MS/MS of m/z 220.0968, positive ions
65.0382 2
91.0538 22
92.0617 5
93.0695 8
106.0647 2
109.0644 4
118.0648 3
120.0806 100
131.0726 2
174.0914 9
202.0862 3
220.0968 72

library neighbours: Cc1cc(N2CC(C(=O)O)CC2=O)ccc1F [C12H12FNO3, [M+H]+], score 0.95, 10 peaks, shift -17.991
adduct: [M+H]+
candidate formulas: C12H13NO3 (-0.1 ppm), C10H15F2NS (+0.9 ppm), C6H14N5O2P (+4.6 ppm); 4 CHNOPSFCl formulas within 5 ppm
formula: C12H13NO3
fragments: 174.0914 C11H12NO+, 120.0806 C8H10N+, 93.0695 C7H9+, 92.0617 C7H8+, 91.0538 C7H7+
neutral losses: CH2O2 (formic acid (or H2O + CO)) to 174.0914
smiles: Cc1cccc(N2CC(C(=O)O)CC2=O)c1
instrument: Orbitrap ID-X
collision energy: stepped or merged NCE 20/30/60
